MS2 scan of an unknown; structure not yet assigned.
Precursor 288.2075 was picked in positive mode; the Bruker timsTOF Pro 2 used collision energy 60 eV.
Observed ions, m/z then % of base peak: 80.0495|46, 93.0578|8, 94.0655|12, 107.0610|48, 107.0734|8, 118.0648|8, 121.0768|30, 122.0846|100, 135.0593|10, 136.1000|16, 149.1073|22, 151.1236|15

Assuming [M+H]+, subtracting the adduct gives 288.2075 - 1.0073 = 287.2002 Da for the neutral.
Accurate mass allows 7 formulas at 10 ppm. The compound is C17H25N3O (+1.6 ppm, 7 rings plus double bonds).
With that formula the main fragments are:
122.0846 C7H10N2+, loss of C10H16NO
121.0768 C7H9N2+, loss of C10H17NO
118.0648 C8H8N+, loss of C9H18N2O
107.0734 C7H9N+, loss of C10H17N2O
107.0610 C6H7N2+, loss of C11H19NO
94.0655 C6H8N+, loss of C11H18N2O
80.0495 C5H6N+, loss of C12H20N2O
Note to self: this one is CN(C)c1cc(C(=O)N(C2CCCCC2)C2CC2)ccn1, C17H25N3O.
